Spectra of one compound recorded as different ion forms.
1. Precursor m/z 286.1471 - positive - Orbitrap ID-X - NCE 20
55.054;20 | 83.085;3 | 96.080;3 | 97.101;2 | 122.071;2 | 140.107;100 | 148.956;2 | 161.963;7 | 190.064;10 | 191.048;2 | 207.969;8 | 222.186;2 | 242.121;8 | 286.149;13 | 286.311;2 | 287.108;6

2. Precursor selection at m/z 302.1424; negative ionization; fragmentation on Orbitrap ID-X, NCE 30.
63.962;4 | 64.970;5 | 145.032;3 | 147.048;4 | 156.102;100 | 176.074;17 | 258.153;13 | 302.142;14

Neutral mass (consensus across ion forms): 303.1504 from 286.1471 as [M+H-H2O]+, 303.1497 from 302.1424 as [M-H]-
Q: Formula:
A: C14H25NO4S
Q: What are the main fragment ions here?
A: from the [M+H-H2O]+ precursor, 242.121 C12H20NO2S+, 140.107 C8H14NO+, 96.080 C6H10N+, 83.085 C6H11+, 55.054 C4H7+
Q: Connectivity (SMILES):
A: O=C(O)CCC1CCCN(S(=O)(=O)CCC2CCC2)C1
